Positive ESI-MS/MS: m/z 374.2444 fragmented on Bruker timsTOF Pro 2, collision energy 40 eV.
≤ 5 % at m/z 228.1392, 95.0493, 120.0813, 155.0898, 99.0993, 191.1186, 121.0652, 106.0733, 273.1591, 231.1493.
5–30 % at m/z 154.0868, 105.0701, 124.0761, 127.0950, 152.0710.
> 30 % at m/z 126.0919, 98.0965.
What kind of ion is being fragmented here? [M+H]+. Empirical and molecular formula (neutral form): C21H31N3O3. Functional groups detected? amide, lactam, tertiary amine, benzene ring, morpholine. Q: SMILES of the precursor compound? CC1CN(Cc2cccc(CNC(=O)CN3CCCCCC3=O)c2)CCO1.
